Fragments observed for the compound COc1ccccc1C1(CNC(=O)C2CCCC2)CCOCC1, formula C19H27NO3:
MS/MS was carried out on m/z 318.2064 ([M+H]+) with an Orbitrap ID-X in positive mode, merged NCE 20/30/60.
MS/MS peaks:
318.206   87 C19H28NO3+, 222.149   24 C13H20NO2+, 210.149   37 C12H20NO2+, 205.122   25 C13H17O2+, 187.112   28 C13H15O+, 114.091   40 C6H12NO+, 97.065   33 C6H9O+, 69.070   100 C5H9+
